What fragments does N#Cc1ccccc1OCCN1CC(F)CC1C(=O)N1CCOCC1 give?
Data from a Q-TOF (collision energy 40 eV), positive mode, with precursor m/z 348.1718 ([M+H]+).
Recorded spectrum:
- minor (<5%): 78.034 [C5H4N+]	100.056 [C5H7FN+]	115.080 [C6H10FN+]	119.061	146.060 [C9H8NO+]
- intermediate (5-30%): 233.109 [C13H14FN2O+]
- dominant (>30%): 94.065 [C6H8N+]	213.103 [C10H14FN2O2+]
CCS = 178.8
